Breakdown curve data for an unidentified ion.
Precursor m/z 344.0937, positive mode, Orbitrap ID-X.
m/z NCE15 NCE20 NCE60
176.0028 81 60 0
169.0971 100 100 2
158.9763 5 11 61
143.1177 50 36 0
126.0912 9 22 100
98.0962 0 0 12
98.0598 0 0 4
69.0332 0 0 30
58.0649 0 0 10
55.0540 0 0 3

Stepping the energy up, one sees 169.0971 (C8H13N2O2+) lose its lead to 126.0912 (C7H12NO+).
Precursor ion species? [M+H]+
What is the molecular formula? C15H19Cl2N3O2
Proposed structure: CC(CN1CCCC1=O)NC(=O)NCc1cccc(Cl)c1Cl
